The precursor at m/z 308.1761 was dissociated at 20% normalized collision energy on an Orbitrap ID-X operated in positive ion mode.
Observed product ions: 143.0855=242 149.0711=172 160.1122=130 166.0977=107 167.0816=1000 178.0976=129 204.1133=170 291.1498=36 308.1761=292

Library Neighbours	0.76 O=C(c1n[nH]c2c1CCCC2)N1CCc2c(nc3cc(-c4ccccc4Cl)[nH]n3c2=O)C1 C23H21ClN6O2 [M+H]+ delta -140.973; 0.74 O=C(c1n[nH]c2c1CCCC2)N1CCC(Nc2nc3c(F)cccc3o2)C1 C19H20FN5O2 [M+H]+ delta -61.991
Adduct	[M+H-H2O]+
Formula	C19H23N3O2
Fragments	204.1133 C11H14N3O+, 178.0976 C9H12N3O+, 160.1122 C11H14N+, 149.0711 C8H9N2O+, 143.0855 C11H11+
Groups	amide, alcohol, benzene ring, pyrazole
Smiles	O=C(NCC1(C(O)c2ccccc2)CC1)c1n[nH]c2c1CCCC2
